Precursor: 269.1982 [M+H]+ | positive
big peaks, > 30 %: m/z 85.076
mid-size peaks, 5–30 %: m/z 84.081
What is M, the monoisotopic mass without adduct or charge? 268.1899
What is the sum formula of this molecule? C13H24N4O2
Annotated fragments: 85.076 C4H9N2+, 84.081 C5H10N+
Q: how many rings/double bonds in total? 4
Best-matching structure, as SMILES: CN(C)C1CCCN(C(=O)CN2CCNCC2=O)C1
Name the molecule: 1-{2-[3-(dimethylamino)piperidin-1-yl]-2-oxoethyl}piperazin-2-one
MS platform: Bruker timsTOF Pro 2
Which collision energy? 60 eV
